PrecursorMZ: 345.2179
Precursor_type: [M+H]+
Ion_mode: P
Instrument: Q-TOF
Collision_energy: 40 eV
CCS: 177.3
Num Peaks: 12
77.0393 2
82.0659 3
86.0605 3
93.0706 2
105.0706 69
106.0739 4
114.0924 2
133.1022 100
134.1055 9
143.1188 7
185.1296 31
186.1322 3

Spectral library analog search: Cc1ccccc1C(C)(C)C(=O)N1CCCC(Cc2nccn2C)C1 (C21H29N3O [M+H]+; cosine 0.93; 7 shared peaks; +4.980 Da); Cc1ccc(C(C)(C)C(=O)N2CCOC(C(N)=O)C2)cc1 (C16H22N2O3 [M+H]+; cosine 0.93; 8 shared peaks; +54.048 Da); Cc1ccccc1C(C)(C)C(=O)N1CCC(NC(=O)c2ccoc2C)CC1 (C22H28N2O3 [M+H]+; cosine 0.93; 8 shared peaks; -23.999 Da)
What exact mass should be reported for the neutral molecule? 344.2100
Candidate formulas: C15H31F3N2OS (-0.9 ppm), C20H28N2O3 (+1.8 ppm), C14H30F2N2O5 (-4.8 ppm), C15H26F2N6O (-8.7 ppm); 27 CHNOPSFCl formulas within 10 ppm
Elemental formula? C20H28N2O3
Assign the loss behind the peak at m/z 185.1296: C11H12O
What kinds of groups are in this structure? amide, benzene ring, piperidine, morpholine
Tentative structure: CC(=O)N1CCOC2CCN(C(=O)C(C)(C)c3ccccc3C)CC21
